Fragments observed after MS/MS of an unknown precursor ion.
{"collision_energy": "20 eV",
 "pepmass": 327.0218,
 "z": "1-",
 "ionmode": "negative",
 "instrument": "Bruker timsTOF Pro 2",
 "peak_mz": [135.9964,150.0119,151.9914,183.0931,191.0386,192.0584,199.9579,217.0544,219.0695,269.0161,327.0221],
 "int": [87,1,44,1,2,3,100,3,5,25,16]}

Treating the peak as [M-H]- leaves a neutral of 327.0218 + 1.0073 = 328.0291 Da.
Entry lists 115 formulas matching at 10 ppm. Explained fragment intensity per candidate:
C12H11ClFN4O2P -0.4 ppm, 100%
C8H10F2N4O6S +0.5 ppm, 100%
C13H13ClN2O4S +1.9 ppm, 100%
C12H13N2O5PS +2.4 ppm, 100%
C11H12N4O4S2 -2.8 ppm, 100%
Both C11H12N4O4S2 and C13H13ClN2O4S rationalize the MS/MS pattern to the same extent, and the correct formula is C13H13ClN2O4S (+1.9 ppm, RDBE 8).
Reading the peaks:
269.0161 C11H10ClN2O2S-, loss of C2H2O2
199.9579 C7H3ClNO2S-, loss of C6H9NO2
135.9964 C7H3ClN-, loss of C6H9NO4S
Portions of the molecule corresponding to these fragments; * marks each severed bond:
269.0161 *N(C1CCC1)S(=O)(=O)c1ccc(Cl)cc1C#N
199.9579 *S(=O)(=O)c1ccc(Cl)cc1C#N
135.9964 *c1ccc(Cl)cc1C#N
Compound: N#Cc1cc(Cl)ccc1S(=O)(=O)N(CC(=O)O)C1CCC1; Formula: C13H13ClN2O4S
